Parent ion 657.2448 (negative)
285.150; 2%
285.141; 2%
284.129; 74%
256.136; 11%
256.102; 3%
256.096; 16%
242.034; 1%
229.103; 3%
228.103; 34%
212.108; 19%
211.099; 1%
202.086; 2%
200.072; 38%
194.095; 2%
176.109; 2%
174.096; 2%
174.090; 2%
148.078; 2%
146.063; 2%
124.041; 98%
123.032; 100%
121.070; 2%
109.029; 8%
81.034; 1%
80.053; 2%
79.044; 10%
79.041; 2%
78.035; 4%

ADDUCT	[2M-H]-
NEUTRAL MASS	329.1263
FORMULA	C18H19NO5
SMILES	Cc1cc(C(=O)NC2CCOc3c2ccc(C)c3C)oc1C(=O)O
INSTRUMENT	Bruker timsTOF Pro 2
COLLISION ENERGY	60 eV
CCS	246.4
